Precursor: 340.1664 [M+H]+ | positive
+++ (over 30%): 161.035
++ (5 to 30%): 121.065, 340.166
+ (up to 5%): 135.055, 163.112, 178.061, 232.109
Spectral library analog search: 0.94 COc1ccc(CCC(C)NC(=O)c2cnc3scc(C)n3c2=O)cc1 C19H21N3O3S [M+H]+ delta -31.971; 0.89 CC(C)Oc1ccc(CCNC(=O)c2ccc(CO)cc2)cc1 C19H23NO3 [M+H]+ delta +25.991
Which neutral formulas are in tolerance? C19H21N3O3 (+2.5 ppm), C17H18FN7 (-4.9 ppm), C13H22N7O2P (+5.5 ppm), C16H22F5NO (-8.9 ppm); 44 CHNOPSFCl formulas within 10 ppm
Give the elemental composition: C19H21N3O3
Best-matching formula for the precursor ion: C19H22N3O3+
Fragment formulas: 178.061 C8H8N3O2+, 161.035 C8H5N2O2+, 121.065 C8H9O+
Interpret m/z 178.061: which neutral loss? C11H14O
Functional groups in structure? amide, methoxy, benzene ring, imidazole
Report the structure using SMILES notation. COc1ccc(CCC(C)NC(=O)c2ccc3[nH]c(=O)[nH]c3c2)cc1
Instrument: Bruker timsTOF Pro 2
CE: 20 eV
Collision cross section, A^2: 176.0
